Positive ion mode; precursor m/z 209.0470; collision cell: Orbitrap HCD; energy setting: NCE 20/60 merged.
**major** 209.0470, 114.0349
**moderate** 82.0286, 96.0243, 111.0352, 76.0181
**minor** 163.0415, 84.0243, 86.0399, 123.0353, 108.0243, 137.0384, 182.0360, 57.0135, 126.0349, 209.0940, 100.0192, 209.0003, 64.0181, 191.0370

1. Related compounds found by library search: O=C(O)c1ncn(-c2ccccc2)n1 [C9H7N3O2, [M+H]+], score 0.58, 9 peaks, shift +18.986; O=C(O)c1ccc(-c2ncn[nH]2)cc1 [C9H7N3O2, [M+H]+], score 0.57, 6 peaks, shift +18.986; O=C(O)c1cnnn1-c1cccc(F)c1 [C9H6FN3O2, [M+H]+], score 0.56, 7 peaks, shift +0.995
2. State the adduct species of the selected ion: [M+H]+
3. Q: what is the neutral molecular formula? C8H5FN4O2
4. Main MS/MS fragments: 163.0415 C7H4FN4+, 96.0243 C5H3FN+, 76.0181 C5H2N+
5. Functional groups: carboxylic acid, pyridine, aryl fluoride
6. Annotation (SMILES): O=C(O)c1ncn(-c2ncccc2F)n1
